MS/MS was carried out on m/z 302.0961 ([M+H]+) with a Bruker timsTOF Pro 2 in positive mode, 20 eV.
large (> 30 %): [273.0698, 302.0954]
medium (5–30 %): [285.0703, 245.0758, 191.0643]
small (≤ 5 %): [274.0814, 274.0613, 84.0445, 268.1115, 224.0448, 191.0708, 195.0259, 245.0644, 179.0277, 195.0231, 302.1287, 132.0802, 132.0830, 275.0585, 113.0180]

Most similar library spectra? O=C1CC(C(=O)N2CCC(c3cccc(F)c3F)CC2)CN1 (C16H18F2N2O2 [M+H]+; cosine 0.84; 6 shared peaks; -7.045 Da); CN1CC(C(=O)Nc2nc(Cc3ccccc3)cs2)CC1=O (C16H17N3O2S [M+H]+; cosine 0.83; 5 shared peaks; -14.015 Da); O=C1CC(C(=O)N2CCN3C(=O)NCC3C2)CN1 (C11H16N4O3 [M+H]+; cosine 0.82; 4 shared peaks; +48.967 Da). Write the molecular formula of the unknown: C15H15N3O2S. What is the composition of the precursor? C15H16N3O2S+. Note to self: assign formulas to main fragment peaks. 285.0703 C15H13N2O2S+; 273.0698 C14H13N2O2S+; 245.0758 C13H13N2OS+. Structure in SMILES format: O=C1CC(C(=O)Nc2nc(Cc3ccccc3)cs2)CN1.
